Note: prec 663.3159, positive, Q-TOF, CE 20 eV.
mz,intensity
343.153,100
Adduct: [2M+Na]+
Formula: C19H20N4O
Precursor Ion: C38H40N8NaO2+
